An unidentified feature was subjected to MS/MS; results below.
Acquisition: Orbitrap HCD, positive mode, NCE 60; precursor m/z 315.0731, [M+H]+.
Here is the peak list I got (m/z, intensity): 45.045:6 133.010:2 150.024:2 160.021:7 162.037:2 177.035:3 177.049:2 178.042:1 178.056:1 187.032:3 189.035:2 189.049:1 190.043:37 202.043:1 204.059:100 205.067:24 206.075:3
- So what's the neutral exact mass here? 314.0660
- Can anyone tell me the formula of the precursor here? C15H15N4S2+
- Annotated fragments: 205.067 C10H11N3S+, 204.059 C10H10N3S+, 190.043 C9H8N3S+, 160.021 C9H6NS+, 45.045 CH5N2+
- The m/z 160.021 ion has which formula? C9H6NS+
- what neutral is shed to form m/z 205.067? C5H4NS
- What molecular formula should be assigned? C15H14N4S2
- Equivalents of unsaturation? 11
- Groups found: aniline nitrogen, thiophene, pyrimidine
- Enter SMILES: C(=NNc1ncnc2sc3c(c12)CCCC3)c1cccs1
